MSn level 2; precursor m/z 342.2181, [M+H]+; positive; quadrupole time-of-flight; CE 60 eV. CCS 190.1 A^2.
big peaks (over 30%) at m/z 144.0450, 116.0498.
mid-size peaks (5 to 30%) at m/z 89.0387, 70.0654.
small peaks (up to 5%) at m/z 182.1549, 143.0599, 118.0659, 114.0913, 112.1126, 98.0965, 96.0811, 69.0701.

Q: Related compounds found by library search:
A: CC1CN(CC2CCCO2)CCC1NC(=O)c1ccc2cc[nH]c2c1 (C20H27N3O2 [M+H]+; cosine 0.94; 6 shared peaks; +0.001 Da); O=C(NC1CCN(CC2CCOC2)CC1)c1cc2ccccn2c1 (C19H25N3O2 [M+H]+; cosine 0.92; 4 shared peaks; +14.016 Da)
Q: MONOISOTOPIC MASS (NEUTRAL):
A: 341.2103
Q: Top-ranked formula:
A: C20H27N3O2
Q: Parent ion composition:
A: C20H28N3O2+
Q: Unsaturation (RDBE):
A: 9
Q: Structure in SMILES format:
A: CC1CN(CC2CCCO2)CCC1NC(=O)c1cc2ccccn2c1
